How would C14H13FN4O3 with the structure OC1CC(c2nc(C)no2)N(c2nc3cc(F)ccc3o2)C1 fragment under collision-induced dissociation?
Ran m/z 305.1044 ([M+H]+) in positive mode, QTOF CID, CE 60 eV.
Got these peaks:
strong (>30%): 203.062 [C11H8FN2O+] 165.047 [C8H6FN2O+] 111.025 83.030
medium (5-30%): 176.052 [C10H7FNO+] 177.048 [C9H6FN2O+] 151.043 155.061
CCS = 165.8
